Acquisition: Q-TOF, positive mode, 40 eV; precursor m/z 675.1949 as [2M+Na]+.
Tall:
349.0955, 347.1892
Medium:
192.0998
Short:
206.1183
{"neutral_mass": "326.1033", "formula": "C15H19ClN2O4", "fragments": "192.0998 C9H15NNaO2+", "smiles": "CCOC1CC(NC(=O)c2ccncc2Cl)(C(=O)O)C1(C)C"}
